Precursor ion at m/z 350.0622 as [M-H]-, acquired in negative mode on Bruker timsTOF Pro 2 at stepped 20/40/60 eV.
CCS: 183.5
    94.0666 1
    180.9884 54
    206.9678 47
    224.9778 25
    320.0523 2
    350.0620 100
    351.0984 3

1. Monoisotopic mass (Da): 351.0696
2. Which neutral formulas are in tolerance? C17H18ClNO3S (-0.3 ppm), C9H22ClN3O5S2 (+1.5 ppm), C13H16F3N3OS2 (+2.2 ppm), C15H17ClF3NOS (+6.6 ppm), C10H12F3N7O2S (-8.7 ppm); 110 CHNOPSFCl formulas within 10 ppm
3. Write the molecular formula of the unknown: C17H18ClNO3S
4. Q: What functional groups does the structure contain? amide, benzene ring, morpholine, thiophene, aryl chloride
5. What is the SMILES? O=C(Cc1csc2ccc(Cl)cc12)N1CCOCC12CCOC2
